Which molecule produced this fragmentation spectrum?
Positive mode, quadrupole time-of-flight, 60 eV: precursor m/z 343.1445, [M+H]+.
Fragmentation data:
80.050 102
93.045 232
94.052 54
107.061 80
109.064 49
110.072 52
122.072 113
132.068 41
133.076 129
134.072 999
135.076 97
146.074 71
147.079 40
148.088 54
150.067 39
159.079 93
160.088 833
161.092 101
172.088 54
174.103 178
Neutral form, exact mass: 342.1362. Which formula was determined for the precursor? C14H23N4O4S+. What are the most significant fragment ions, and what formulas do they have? 174.103 C10H12N3+, 160.088 C9H10N3+, 134.072 C7H8N3+, 133.076 C8H9N2+, 93.045 C5H5N2+. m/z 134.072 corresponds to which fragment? C7H8N3+. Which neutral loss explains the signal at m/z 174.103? C4H11NO4S. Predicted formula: C14H22N4O4S. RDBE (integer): 6. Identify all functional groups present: methoxy; aniline nitrogen; sulfonamide; pyrrolidine; pyrimidine. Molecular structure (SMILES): COC1CC(CNS(=O)(=O)C2COC2)N(c2cc(C)ncn2)C1.
